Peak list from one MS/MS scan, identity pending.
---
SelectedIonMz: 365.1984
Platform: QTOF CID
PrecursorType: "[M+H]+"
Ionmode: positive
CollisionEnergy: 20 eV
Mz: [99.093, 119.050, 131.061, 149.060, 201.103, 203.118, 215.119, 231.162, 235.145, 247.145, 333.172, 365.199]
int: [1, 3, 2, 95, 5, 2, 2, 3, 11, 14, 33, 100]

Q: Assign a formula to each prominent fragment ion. 333.172 C20H21N4O+, 247.145 C14H19N2O2+, 235.145 C13H19N2O2+, 201.103 C12H13N2O+, 149.060 C9H9O2+. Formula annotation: C21H24N4O2. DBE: 12. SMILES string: c1(COC)ccccc1C(=O)N1CCN(Cc2nc3ccccc3[nH]2)CC1.
